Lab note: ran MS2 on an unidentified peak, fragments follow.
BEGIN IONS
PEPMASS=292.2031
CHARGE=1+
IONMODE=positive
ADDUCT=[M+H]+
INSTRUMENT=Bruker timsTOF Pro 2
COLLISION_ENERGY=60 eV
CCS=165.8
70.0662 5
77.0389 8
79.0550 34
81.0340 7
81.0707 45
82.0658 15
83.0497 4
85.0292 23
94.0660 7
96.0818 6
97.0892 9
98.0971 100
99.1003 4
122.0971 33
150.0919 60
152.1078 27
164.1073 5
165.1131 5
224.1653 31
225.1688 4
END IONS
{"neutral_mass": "291.1947", "formula": "C16H25N3O2", "rdbe": "6", "smiles": "O=C(CCC1CCCO1)N1CCCCC1Cn1cccn1", "name": "3-(oxolan-2-yl)-1-{2-[(1H-pyrazol-1-yl)methyl]piperidin-1-yl}propan-1-one"}
